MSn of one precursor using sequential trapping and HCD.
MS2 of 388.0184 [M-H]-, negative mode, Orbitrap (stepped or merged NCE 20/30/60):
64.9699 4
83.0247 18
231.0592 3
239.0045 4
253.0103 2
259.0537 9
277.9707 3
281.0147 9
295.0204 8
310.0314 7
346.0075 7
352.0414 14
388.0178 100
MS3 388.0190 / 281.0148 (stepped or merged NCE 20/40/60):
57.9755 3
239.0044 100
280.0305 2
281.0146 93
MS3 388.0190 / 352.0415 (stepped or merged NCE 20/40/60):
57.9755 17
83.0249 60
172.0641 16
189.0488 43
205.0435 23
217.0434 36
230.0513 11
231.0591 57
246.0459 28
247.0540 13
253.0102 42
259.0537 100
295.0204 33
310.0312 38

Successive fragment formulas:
C14H15ClN3O4S2-, minus ClH gives C14H14N3O4S2-
Based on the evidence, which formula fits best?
C14H16ClN3O4S2
Which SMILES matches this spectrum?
CC(=O)Nc1nc(C)c(-c2ccc(Cl)c(S(=O)(=O)NCCO)c2)s1
What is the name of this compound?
PIK-93
